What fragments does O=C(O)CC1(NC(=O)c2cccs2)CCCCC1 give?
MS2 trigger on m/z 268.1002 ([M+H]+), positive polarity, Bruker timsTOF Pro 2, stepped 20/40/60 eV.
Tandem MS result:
#质荷比,相对强度 %
79.055,6
81.071,16
82.995,4
85.011,15
95.086,11
98.097,4
105.070,3
110.991,100
123.081,30
128.017,96
208.080,17
250.091,14
268.101,2
